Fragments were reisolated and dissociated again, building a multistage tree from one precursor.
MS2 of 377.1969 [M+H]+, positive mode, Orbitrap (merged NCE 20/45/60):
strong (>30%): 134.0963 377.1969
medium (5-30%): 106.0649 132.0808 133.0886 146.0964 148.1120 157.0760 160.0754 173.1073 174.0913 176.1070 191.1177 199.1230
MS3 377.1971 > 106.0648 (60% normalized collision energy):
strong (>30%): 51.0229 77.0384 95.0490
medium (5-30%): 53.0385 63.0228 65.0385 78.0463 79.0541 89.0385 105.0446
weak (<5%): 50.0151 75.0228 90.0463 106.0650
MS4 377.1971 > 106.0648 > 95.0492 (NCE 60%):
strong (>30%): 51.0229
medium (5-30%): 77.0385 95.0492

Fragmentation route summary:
C22H25N4O2+ -(C15H17N3O2)-> C7H8N+
FORMULA	C22H24N4O2
SMILES	CN(C)c1cccc(CCc2nc(C3CC(=O)N(c4ccccc4)C3)no2)c1
